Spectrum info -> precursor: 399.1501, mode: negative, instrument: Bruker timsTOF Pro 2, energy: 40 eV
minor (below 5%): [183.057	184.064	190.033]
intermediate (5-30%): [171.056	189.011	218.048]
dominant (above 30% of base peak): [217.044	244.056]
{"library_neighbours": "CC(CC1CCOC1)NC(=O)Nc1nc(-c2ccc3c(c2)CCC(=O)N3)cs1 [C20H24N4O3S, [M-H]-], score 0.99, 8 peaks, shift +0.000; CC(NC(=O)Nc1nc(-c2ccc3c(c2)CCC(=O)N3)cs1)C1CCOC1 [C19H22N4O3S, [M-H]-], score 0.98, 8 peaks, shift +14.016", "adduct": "[M-H]-", "formula": "C20H24N4O3S", "fragments": "244.056 C12H10N3OS-; 217.044 C11H9N2OS-", "smiles": "CC1(CNC(=O)Nc2nc(-c3ccc4c(c3)CCC(=O)N4)cs2)CCOCC1"}
